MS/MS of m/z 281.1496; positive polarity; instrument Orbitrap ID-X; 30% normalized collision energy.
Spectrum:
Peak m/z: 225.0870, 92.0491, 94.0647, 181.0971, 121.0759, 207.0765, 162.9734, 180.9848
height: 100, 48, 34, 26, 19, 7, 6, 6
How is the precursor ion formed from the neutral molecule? [M+H]+. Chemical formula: C14H20N2O4. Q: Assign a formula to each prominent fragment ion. 225.0870 C10H13N2O4+; 94.0647 C6H8N+; 92.0491 C6H6N+. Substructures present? carboxylic acid, carbamate, pyridine. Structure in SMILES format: CC(C)(C)OC(=O)N(CCC(=O)O)Cc1cccnc1.
